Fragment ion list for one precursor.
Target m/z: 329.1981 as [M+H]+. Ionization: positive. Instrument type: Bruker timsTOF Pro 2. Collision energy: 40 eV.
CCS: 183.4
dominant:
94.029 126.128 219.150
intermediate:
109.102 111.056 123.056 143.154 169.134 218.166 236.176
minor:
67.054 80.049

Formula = C18H24N4O2
Smiles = O=C(NCC(NC(=O)c1ccc[nH]1)C1CCCCC1)c1ccc[nH]1
